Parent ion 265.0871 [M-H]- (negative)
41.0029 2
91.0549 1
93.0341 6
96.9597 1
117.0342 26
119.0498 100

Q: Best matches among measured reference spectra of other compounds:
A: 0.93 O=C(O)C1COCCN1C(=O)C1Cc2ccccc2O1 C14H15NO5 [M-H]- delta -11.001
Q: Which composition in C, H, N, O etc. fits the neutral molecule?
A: C17H14O3
Q: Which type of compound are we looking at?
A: Phenylpropanoids and polyketides > Cinnamic acids and derivatives > Hydroxycinnamic acids and derivatives
Q: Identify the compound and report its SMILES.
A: O=C(C=Cc1ccccc1O)C=Cc1ccccc1O
Q: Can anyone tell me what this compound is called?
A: 2-HBA
Q: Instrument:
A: Orbitrap ID-X
Q: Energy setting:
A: 60% (normalized)
